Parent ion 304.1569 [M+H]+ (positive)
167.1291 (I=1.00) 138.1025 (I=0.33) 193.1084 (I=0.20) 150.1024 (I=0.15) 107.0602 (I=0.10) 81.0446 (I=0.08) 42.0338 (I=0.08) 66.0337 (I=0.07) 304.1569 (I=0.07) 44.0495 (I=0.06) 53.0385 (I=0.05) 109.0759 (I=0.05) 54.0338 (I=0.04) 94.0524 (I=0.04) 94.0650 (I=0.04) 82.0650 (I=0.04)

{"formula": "C15H18FN5O", "fragments": "193.1084 C9H13N4O+, 167.1291 C8H15N4+, 150.1024 C8H12N3+, 138.1025 C7H12N3+, 107.0602 C6H7N2+", "smiles": "Cc1cc(N(C)C)nc(CNC(=O)Nc2ccccc2F)n1", "instrument": "Orbitrap ID-X, MSn scans merged into one pseudo-MS2", "collision_energy": "merged NCE 20/30/40/60"}
